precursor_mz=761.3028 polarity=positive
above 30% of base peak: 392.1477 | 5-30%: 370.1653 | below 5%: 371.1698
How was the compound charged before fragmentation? [2M+Na]+
Give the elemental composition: C21H23NO5
Instrument: Bruker timsTOF Pro 2
Collision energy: stepped 20/40/60 eV
CCS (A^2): 252.3
